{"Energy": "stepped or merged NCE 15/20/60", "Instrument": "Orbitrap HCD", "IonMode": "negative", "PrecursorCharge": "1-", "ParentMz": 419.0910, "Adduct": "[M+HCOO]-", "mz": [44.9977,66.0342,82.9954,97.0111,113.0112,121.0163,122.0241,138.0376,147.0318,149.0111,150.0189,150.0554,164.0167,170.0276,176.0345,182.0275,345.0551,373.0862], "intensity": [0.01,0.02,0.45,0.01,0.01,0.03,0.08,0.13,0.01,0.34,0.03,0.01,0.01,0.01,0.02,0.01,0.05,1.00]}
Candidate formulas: C12H19N6O4PS (+0.5 ppm), C10H19F5N2O5S (-1.8 ppm), C18H18N2O5S (-2.3 ppm); 75 CHNOPSFCl formulas within 5 ppm
What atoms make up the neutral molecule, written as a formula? C18H18N2O5S
The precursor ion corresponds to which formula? C19H19N2O7S-
Neutral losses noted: CH2O2 (formic acid from the adduct) to 373.0862
Assigned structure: O=C(Nc1ccc2c(c1)OCCO2)C1COCC(=O)N1Cc1cccs1
